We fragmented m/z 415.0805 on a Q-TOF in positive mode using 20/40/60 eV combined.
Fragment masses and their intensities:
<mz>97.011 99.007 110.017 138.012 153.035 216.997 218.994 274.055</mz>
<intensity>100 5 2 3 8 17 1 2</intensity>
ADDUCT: [M+H]+
FORMULA: C17H19FN2O5S2
SMILES: CCN(CC(=O)NCc1cccs1)S(=O)(=O)c1cccc(F)c1C(=O)OC
